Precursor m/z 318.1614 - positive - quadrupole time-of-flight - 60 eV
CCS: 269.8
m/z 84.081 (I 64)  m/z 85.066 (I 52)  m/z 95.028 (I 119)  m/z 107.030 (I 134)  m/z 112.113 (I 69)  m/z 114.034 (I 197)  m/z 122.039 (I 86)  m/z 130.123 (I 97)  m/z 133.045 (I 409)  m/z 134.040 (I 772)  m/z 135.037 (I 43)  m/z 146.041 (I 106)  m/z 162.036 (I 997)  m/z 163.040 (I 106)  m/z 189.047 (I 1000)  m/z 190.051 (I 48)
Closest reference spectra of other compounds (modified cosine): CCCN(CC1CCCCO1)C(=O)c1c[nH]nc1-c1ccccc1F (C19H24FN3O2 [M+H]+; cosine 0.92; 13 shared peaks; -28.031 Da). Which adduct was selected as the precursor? [M+H]+. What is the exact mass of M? 317.1540. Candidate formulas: C17H20FN3O2 (+0.5 ppm), C19H24ClNO (-1.6 ppm), C10H17F2N9O (+5.4 ppm); 29 CHNOPSFCl formulas within 10 ppm. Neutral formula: C17H20FN3O2. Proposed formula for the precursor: C17H21FN3O2+. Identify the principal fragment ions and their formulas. 189.047 C10H6FN2O+; 146.041 C9H5FN+; 130.123 C7H16NO+; 112.113 C7H14N+; 95.028 C6H4F+. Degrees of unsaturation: 9. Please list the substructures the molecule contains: amide, benzene ring, pyrazole, aryl fluoride. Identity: N-ethyl-3-(2-fluorophenyl)-N-[(oxolan-2-yl)methyl]-1H-pyrazole-4-carboxamide. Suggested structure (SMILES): C1CCC(CN(CC)C(=O)c2c[nH]nc2-c2ccccc2F)O1.
